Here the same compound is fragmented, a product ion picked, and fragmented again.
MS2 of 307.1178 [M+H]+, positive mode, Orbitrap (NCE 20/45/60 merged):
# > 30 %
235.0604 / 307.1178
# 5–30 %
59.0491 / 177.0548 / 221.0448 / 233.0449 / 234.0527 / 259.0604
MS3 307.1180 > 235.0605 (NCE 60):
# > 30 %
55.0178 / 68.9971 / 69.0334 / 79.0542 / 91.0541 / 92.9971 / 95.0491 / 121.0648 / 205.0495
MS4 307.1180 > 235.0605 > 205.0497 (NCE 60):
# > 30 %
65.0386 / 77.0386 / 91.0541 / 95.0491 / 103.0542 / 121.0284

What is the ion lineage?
C16H19O6+ -(C4H8O)-> C12H11O5+ -(CH2O)-> C11H9O4+
Formula	C16H18O6
Class	1-benzopyrans
Smiles	o1c(CO)cc(=O)c2c(OC)c3c(cc12)OC(C(C)(C)O)C3
Name	Cimifugin
Main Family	Apiaceae
